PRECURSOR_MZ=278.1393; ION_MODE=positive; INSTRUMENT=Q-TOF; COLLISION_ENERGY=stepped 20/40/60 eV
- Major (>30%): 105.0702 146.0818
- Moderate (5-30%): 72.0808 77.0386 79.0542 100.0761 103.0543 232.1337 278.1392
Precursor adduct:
[M+H]+
Predicted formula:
C15H19NO4
Give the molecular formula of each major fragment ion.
232.1337 C14H18NO2+, 146.0818 C6H12NO3+, 105.0702 C8H9+, 103.0543 C8H7+, 100.0761 C5H10NO+, 79.0542 C6H7+, 77.0386 C6H5+, 72.0808 C4H10N+
Neutral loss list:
CH2O2 (formic acid (or H2O + CO)) to 232.1337
Informative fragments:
100.0761 = methylene-morpholinium, 77.0386 = phenyl
Candidate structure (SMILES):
Cc1ccccc1CC(=O)N1CC(C)OC(C(=O)O)C1
